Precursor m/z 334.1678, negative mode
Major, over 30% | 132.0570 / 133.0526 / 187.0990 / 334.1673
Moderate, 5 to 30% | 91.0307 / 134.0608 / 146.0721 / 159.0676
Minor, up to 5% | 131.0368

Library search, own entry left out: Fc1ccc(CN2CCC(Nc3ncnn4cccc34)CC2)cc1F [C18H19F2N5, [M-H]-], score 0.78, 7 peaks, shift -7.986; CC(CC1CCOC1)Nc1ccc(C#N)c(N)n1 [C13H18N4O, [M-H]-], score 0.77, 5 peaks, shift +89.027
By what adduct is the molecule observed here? [M-H]-
From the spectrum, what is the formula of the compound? C19H21N5O
Which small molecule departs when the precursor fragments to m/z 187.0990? C9H9NO
Identify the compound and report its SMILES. Cc1ccc(C(=O)N2CCC(Nc3ncnn4cccc34)CC2)cc1
MS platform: Bruker timsTOF Pro 2
Energy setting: 40 eV
CCS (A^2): 191.2
